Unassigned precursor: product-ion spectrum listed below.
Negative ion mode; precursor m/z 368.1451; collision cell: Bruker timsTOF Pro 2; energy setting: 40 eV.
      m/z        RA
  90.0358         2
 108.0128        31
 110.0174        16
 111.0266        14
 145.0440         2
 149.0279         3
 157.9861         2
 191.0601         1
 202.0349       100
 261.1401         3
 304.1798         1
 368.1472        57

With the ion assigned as [M-H]-, the free molecule has mass 368.1451 + 1.0073 = 369.1524.
formula_candidates=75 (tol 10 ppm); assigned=C17H24FN3O3S; error=+0.4 ppm; rdbe=7
Peak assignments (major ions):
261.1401 C15H18FN2O-, loss of C2H5NO2S
202.0349 C8H9FNO2S-, loss of C9H14N2O
108.0128 C2H6NO2S-, loss of C15H17FN2O
Which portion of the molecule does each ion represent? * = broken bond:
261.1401 *c1ccc(F)c(C(=O)N2CCC23CCN(C)CC3)c1
202.0349 *c1cc(S(=O)(=O)NCC)ccc1F
108.0128 *S(=O)(=O)NCC
Hence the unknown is O=S(=O)(NCC)c1ccc(F)c(C(=O)N2CCC23CCN(C)CC3)c1, corresponding to C17H24FN3O3S.
